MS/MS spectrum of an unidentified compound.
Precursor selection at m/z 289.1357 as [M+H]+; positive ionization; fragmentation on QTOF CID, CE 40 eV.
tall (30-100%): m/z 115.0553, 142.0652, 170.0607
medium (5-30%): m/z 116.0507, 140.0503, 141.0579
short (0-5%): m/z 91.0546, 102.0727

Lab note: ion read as [M+H]+, so M = 289.1357 - 1.0073 = 288.1284 Da.
Elemental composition C16H17FN2O2 (+3.5 ppm, RDBE 9), picked from 28 formulas within 10 ppm.
Consistent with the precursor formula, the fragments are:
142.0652 C10H8N+, loss of C6H10FNO2
116.0507 C5H7FNO+, loss of C11H11NO
115.0553 C6H8FO+, loss of C10H10N2O
102.0727 C5H9FN+, loss of C11H9NO2
Structural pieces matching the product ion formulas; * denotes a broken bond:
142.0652 *c1ccc(C2(C#N)CC2)cc1
116.0507 *N1CC(F)CC1CO
102.0727 *CC1CC(F)CN1*
It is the C16H17FN2O2 compound drawn as N#CC1(c2ccc(C(=O)N3CC(F)CC3CO)cc2)CC1.
